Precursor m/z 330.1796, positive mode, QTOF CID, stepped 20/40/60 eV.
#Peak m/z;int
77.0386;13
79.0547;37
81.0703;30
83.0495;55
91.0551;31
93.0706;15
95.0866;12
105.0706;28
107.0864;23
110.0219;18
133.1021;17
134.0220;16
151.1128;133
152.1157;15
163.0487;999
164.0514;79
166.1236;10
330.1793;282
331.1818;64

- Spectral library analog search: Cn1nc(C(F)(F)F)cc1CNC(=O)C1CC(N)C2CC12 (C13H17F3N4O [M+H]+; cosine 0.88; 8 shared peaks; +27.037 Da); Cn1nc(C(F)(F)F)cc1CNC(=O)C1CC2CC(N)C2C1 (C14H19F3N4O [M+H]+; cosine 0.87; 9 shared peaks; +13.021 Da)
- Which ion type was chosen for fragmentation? [M+H]+
- Neutral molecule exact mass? 329.1715
- Elemental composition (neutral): C16H22F3N3O
- Predicted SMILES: Cn1cc(CNC2C3CCOC3C23CCCC3)c(C(F)(F)F)n1
